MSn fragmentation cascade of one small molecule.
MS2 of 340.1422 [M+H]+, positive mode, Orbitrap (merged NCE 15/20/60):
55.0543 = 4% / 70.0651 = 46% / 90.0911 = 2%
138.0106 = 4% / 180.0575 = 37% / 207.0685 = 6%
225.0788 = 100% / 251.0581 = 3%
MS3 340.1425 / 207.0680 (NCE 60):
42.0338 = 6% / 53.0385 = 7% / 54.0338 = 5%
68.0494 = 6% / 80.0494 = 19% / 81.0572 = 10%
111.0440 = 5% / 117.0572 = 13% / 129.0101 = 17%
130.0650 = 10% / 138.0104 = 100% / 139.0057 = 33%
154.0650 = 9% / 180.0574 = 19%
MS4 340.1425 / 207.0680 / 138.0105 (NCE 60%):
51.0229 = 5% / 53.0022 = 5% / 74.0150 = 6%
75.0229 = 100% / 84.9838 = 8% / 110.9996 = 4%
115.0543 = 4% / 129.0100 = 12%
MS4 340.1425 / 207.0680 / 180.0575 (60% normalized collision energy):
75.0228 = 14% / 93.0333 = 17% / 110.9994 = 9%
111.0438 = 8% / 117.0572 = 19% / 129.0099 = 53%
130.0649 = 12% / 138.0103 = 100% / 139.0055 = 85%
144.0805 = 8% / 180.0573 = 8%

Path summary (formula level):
C16H23ClN3O3+, minus C5H11NO3 gives C11H12ClN2+, minus C4H7N gives C7H5ClN+
C16H23ClN3O3+, minus C5H11NO3 gives C11H12ClN2+, minus CHN gives C10H11ClN+
Molecular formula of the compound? C16H22ClN3O3
Q: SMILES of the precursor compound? CCC(CO)NC(=O)NC1CCCN(c2ccccc2Cl)C1=O
